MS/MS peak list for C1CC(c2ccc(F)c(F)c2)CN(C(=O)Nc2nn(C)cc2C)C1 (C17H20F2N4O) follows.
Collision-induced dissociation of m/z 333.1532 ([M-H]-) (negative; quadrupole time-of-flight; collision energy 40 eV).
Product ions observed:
110.073 | 100% C5H8N3- / 127.037 | 39% C7H5F2- / 95.050 | 20% C6H7O- / 174.073 | 12% C11H9FN- / 153.052 | 5% C9H7F2- / 139.037 | 3% C8H5F2-
Ion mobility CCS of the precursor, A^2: 180.6
